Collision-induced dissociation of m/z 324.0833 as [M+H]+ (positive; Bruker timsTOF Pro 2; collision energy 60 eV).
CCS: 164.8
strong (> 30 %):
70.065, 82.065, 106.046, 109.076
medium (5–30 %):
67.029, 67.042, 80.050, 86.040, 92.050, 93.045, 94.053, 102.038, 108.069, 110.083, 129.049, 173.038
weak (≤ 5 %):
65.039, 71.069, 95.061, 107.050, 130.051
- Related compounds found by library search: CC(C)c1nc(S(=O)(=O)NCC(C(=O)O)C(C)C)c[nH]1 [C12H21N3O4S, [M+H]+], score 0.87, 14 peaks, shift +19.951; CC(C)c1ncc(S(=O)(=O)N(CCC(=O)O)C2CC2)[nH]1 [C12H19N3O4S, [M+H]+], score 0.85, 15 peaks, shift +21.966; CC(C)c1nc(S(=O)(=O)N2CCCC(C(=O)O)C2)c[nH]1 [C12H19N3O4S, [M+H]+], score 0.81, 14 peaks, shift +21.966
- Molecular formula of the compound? C11H15F2N3O4S
- Can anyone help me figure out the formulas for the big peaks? 173.038 C6H9N2O2S+, 129.049 C5H9N2S+, 109.076 C6H9N2+, 106.046 C4H6F2N+, 86.040 C4H5FN+, 80.050 C5H6N+, 70.065 C4H8N+, 67.029 C3H3N2+
- Any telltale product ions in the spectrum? 70.065 = pyrrolinium (proline/pyrrolidine immonium)
- Structure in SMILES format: CC(C)c1nc(S(=O)(=O)N2CC(F)(F)CC2C(=O)O)c[nH]1
